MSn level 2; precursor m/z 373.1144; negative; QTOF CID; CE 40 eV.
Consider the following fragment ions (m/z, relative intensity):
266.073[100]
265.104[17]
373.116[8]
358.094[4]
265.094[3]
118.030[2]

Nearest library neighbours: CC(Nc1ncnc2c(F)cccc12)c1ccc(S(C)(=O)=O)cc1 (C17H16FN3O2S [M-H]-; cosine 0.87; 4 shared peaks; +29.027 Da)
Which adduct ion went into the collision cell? [M-H]-
What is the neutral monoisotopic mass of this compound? 374.1213
Candidate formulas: C18H19FN4O2S (+1.1 ppm), C14H24F2O7S (+1.6 ppm), C12H21ClF6N2O2 (+5.6 ppm); 119 CHNOPSFCl formulas within 10 ppm
What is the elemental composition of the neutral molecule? C18H19FN4O2S
Structure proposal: CC(Nc1ncnc2c(F)cccc12)c1ccc(S(=O)(=O)N(C)C)cc1
